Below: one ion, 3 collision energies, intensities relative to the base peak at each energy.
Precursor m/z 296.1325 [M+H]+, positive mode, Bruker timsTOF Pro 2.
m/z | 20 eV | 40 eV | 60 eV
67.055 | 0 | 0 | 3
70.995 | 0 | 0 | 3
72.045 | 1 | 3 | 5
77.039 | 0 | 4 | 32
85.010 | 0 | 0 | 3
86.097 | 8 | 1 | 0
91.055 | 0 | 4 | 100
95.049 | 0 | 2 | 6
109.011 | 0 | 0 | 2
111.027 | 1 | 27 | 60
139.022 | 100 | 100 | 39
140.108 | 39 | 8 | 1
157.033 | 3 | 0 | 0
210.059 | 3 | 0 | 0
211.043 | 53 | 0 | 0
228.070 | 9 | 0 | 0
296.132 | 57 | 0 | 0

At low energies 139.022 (C7H7OS+) dominates the spectrum; 91.055 (C7H7+) does so at high energies.
Which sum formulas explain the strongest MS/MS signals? 211.043 C10H11O3S+; 140.108 C8H14NO+; 139.022 C7H7OS+; 111.027 C6H7S+; 91.055 C7H7+; 77.039 C6H5+
What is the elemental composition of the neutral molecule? C15H21NO3S
Structure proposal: Cc1cccc(S(=O)(=O)CCC(=O)NC2CCCC2)c1
